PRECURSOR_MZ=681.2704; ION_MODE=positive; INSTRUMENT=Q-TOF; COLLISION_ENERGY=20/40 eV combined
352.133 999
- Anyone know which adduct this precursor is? [2M+Na]+
- Give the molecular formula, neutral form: C14H23N3O4S
- Report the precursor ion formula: C28H46N6NaO8S2+
